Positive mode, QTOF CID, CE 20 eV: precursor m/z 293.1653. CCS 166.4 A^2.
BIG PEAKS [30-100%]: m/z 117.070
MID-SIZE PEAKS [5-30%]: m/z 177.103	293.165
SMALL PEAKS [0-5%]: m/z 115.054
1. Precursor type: [M+H-H2O]+
2. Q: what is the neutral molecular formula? C19H22N2O2
3. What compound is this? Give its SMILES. CC#Cc1ccc(COC(=O)CCc2c(C)nn(C)c2C)cc1
4. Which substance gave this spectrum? [4-(prop-1-yn-1-yl)phenyl]methyl 3-(1,3,5-trimethyl-1H-pyrazol-4-yl)propanoate
